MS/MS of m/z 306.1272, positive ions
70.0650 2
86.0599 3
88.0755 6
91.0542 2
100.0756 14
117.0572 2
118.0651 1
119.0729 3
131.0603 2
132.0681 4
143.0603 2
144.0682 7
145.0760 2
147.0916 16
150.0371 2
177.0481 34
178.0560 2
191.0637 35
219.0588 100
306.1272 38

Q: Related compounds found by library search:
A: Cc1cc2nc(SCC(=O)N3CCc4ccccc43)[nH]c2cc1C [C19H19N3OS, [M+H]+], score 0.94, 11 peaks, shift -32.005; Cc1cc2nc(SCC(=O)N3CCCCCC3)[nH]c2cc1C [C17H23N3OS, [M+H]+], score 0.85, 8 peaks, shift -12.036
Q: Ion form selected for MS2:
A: [M+H]+
Q: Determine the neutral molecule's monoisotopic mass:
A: 305.1198
Q: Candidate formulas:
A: C15H19N3O2S (+0.4 ppm), C10H22F3N3S2 (-2.6 ppm), C10H20ClN7S (+3.2 ppm), C12H17F2N3O4 (+4.0 ppm); 20 CHNOPSFCl formulas within 5 ppm
Q: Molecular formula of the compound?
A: C15H19N3O2S
Q: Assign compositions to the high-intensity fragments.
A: 219.0588 C11H11N2OS+; 191.0637 C10H11N2S+; 177.0481 C9H9N2S+; 147.0916 C9H11N2+; 100.0756 C5H10NO+
Q: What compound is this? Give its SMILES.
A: Cc1ccc2[nH]c(SCC(=O)N3CCOCC3)nc2c1C
Q: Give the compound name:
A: 2-(4,5-Dimethyl-1H-benzoimidazol-2-ylsulfanyl)-1-morpholin-4-yl-ethanone
Q: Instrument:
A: Orbitrap ID-X, MSn scans merged into one pseudo-MS2
Q: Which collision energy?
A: stepped or merged NCE 20/30/40/60
